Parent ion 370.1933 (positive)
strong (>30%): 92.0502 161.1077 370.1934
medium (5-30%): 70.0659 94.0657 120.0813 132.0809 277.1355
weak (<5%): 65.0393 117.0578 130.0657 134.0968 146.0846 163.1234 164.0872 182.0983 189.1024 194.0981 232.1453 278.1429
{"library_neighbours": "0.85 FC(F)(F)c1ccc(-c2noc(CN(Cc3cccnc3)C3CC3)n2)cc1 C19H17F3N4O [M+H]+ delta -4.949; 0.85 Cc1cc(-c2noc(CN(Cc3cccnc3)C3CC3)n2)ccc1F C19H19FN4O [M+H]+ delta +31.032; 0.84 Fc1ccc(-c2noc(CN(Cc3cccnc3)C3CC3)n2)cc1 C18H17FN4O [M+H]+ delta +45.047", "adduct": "[M+H]+", "candidate_formulas": "C12H27N5O8 (+0.2 ppm), C21H24FN3O2 (+2.1 ppm), C11H25F2N9OS (-2.9 ppm), C18H28ClF4N (+3.7 ppm); 52 CHNOPSFCl formulas within 10 ppm", "formula": "C21H24FN3O2", "smiles": "c1ccncc1CN(CC(=O)N1CCOC(c2ccc(F)cc2)C1)C1CC1", "name": "2-{cyclopropyl[(pyridin-3-yl)methyl]amino}-1-[2-(4-fluorophenyl)morpholin-4-yl]ethan-1-one", "instrument": "Bruker timsTOF Pro 2", "collision_energy": "20/40/60 eV combined", "ccs": "190.6"}
